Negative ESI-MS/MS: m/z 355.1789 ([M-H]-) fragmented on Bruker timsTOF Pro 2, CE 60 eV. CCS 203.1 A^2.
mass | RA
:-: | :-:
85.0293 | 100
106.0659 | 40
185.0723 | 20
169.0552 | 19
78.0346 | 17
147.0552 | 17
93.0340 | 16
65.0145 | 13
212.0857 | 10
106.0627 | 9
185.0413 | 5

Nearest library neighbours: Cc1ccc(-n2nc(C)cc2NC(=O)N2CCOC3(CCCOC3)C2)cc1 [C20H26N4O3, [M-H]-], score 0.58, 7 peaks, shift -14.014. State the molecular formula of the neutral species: C19H24N4O3. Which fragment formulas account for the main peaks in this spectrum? 185.0723 C11H9N2O-, 106.0659 C7H8N-, 93.0340 C6H5O-, 85.0293 C4H5O2-, 78.0346 C5H4N-, 65.0145 C3HN2-. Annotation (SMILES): Cc1ccc(-n2nc(C)cc2NC(=O)N2CCOC3(CCOC3)C2)cc1. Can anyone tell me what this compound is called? N-[3-methyl-1-(4-methylphenyl)-1H-pyrazol-5-yl]-2,6-dioxa-9-azaspiro[4.5]decane-9-carboxamide.
